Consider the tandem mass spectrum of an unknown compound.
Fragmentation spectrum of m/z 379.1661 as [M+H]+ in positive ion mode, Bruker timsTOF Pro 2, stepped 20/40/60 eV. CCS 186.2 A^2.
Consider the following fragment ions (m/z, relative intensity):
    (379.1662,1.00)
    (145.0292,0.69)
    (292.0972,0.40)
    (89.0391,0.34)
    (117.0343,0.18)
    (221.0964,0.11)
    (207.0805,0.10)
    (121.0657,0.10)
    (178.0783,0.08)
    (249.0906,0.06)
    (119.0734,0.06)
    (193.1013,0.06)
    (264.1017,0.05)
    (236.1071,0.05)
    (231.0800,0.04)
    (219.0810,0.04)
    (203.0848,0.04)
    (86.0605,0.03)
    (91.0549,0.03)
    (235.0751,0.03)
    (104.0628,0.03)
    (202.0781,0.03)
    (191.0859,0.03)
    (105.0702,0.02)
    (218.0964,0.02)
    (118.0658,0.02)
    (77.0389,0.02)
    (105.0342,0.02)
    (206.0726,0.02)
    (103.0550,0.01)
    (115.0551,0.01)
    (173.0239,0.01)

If [M+H]+ is correct, the neutral compound is 379.1661 - 1.0073 = 378.1588 Da.
For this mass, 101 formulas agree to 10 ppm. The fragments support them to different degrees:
C15H22N8O2S +0.5 ppm, 91%
C13H24FN6O4P +2.0 ppm, 76%
C20H27O5P -2.1 ppm, 68%
C22H22N2O4 +2.3 ppm, 100%
C12H20F2N8O4 +3.3 ppm, 66%
C22H22N2O4 is favoured by the fragmentation data (+2.3 ppm; RDBE 13).
Going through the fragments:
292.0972 C18H14NO3+, loss of morpholine (C4H9NO)
145.0292 C9H5O2+, loss of C13H18N2O2
119.0734 C8H9N+, loss of C14H14NO4
117.0343 C8H5O+, loss of C14H18N2O3
89.0391 C7H5+, loss of C15H18N2O4
Parts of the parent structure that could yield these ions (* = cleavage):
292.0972 *Cc1cccc(CNC(=O)c2cc3ccccc3c(=O)o2)c1
145.0292 *c1cc2ccccc2c(=O)o1
119.0734 *Cc1cccc(CN*)c1
All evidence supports C22H22N2O4 with the connectivity O=C(NCc1cccc(CN2CCOCC2)c1)c1cc2ccccc2c(=O)o1.
